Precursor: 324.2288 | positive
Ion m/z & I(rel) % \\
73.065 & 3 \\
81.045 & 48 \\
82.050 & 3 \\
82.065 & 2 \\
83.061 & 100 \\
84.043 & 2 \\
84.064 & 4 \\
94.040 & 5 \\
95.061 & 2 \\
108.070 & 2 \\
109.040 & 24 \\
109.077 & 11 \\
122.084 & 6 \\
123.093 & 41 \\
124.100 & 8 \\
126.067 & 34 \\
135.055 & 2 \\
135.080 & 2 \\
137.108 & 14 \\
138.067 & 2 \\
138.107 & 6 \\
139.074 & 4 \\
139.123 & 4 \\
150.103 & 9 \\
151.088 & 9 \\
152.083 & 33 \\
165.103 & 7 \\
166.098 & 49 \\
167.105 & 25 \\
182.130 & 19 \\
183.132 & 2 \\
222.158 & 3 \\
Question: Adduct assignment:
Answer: [M+H]+
Question: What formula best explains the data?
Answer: C17H29N3O3
Question: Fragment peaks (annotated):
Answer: 166.098 C8H12N3O+, 126.067 C5H8N3O+, 123.093 C7H11N2+, 83.061 C4H7N2+, 81.045 C4H5N2+
Question: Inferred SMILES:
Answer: COC(=O)C(C)(C)C(C)(C)NC(=O)c1cc(C(C)(C)C)nn1C
Question: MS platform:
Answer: Bruker timsTOF Pro 2
Question: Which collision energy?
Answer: 60 eV
Question: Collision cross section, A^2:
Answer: 185.8
